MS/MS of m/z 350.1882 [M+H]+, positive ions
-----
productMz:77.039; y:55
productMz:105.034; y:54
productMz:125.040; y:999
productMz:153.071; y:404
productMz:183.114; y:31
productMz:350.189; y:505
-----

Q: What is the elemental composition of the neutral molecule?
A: C18H24FN3O3
Q: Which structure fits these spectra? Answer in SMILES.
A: CCOc1ccc(CN2CC(N3CC(C(=O)NC)CC3=O)C2)cc1F
Q: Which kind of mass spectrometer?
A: Bruker timsTOF Pro 2
Q: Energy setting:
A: stepped 20/40/60 eV
Q: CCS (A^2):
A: 188.1
